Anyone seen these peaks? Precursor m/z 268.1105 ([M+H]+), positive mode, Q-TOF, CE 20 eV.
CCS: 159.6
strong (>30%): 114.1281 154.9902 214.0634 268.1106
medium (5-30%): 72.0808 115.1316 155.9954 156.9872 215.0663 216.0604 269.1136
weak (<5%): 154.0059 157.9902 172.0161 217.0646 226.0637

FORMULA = C14H18ClNO2
SMILES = C(C)CN(CC1CC1)C(=O)c1ccc(Cl)cc1O
NAME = 4-chloro-N-(cyclopropylmethyl)-2-hydroxy-N-propylbenzamide
